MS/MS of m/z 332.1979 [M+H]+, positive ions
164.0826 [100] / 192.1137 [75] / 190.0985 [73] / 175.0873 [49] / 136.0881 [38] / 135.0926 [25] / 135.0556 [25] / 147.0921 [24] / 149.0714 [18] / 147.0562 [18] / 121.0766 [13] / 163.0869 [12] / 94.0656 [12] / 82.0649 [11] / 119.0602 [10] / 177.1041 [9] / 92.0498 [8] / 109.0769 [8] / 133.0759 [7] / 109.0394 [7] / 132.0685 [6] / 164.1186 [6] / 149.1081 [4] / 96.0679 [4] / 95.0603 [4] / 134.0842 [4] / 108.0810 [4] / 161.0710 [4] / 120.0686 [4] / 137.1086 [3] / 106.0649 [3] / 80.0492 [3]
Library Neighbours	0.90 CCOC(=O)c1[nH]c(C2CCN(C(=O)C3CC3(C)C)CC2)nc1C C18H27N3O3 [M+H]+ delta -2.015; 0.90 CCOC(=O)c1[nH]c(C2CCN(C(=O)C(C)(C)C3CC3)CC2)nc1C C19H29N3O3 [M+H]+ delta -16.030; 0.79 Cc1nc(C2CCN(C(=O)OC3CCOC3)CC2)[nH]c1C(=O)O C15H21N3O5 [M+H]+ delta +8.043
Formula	C18H25N3O3
Fragments	192.1137 C10H14N3O+, 190.0985 C10H12N3O+, 175.0873 C10H11N2O+
Smiles	CCOC(=O)c1[nH]c(C2CCN(C(=O)C3CC=CC3)CC2)nc1C
Instrument	Bruker timsTOF Pro 2
Collision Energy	60 eV
Ccs	180.6
